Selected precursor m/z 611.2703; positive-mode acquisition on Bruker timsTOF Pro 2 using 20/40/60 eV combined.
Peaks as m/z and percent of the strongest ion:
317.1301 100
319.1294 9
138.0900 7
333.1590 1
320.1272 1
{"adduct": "[2M+Na]+", "formula": "C15H22N2O2S", "fragments": "138.0900 C6H13NNaO+", "rdbe": "6", "smiles": "CSc1ccc(CNC(=O)N(C)CC(O)C2CC2)cc1"}
